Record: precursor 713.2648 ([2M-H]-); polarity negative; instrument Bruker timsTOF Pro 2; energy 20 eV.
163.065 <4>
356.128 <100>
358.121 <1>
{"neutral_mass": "357.1356", "formula": "C18H20ClN5O", "smiles": "O=C(NCc1nc(C2CC2)n[nH]1)N1CC=C(c2cccc(Cl)c2)CC1"}
